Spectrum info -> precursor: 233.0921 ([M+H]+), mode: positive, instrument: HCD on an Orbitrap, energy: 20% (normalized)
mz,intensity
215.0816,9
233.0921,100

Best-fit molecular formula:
C12H12N2O3
Biosynthetic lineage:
Alkaloids; Nicotinic acid alkaloids; Pyridine alkaloids
Write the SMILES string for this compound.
CCn1cc(C(=O)O)c(=O)c2ccc(C)nc21
What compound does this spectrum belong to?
nalidixic acid
Where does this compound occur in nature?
Phaseolus vulgaris
